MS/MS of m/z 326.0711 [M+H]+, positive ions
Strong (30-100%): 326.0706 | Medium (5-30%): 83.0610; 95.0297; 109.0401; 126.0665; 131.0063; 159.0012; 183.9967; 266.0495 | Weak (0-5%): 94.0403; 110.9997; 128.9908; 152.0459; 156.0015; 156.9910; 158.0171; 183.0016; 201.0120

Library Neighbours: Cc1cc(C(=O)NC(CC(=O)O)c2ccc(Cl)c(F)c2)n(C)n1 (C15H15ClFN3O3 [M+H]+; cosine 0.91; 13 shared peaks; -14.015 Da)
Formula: C14H13ClFN3O3
Fragments: 266.0495 C12H10ClFN3O+; 183.9967 C8H4ClFNO+; 126.0665 C5H8N3O+; 109.0401 C5H5N2O+; 83.0610 C4H7N2+
Neutral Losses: C2H4O2 (acetic acid) to 266.0495
Smiles: Cn1nccc1C(=O)NC(CC(=O)O)c1ccc(Cl)c(F)c1
Instrument: Bruker timsTOF Pro 2
Collision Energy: 20/40/60 eV combined
Ccs: 179.7
